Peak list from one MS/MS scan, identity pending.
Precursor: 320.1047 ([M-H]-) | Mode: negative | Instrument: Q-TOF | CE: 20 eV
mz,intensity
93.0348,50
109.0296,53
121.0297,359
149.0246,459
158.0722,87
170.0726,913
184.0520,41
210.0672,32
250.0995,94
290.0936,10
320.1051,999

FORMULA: C18H15N3O3
SMILES: O=C(Nc1cc(-c2ccccc2)n[nH]1)C1COc2ccccc2O1
NAME: N-(3-phenyl-1H-pyrazol-5-yl)-2,3-dihydro-1,4-benzodioxine-2-carboxamide
